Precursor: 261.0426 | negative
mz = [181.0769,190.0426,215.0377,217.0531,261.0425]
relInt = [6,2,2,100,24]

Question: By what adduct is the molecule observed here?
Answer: [M-H]-
Question: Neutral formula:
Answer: C13H11ClN2O2
Question: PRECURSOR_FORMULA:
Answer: C13H10ClN2O2-
Question: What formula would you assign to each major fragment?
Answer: 217.0531 C12H10ClN2-, 181.0769 C12H9N2-
Question: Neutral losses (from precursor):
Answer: CO2 (carbon dioxide) to 217.0531
Question: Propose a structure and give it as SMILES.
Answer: Cc1c(Cl)cccc1Nc1ncccc1C(=O)O
Question: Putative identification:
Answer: Clonixin
Question: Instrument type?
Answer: Orbitrap ID-X, MSn scans merged into one pseudo-MS2
Question: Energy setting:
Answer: merged NCE 20/30/40/60
